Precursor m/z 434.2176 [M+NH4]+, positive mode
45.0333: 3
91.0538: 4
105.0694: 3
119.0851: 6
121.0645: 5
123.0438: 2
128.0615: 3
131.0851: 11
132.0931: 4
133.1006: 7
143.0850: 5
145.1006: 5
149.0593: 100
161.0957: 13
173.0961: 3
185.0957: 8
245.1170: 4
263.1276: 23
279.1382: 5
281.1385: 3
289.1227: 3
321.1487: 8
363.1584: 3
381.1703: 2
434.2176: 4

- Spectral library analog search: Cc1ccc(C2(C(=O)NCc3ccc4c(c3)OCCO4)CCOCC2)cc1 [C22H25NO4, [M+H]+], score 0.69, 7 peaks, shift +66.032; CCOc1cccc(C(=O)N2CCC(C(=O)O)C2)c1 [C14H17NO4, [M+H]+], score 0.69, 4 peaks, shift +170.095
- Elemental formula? C23H28O7
- Present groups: alcohol, benzene ring
- Which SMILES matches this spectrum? O1C(CO)C(O)C(O)C(O)C1c1ccc(CC)c(Cc2ccc3c(c2)OCCO3)c1
- Which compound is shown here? Licogliflozin
- Instrument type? Orbitrap ID-X
- Energy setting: stepped or merged NCE 15/20/60
